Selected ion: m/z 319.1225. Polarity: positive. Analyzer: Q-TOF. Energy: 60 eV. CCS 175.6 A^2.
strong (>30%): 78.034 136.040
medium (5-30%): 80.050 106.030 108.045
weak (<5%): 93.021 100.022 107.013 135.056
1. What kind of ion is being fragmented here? [M+H]+
2. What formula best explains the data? C15H18N4O2S
3. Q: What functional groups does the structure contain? amide; methoxy; aniline nitrogen; pyridine; piperazine; thiazole
4. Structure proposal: c1cnc(OC)c(C(=O)N2CCN(c3nc(C)cs3)CC2)c1
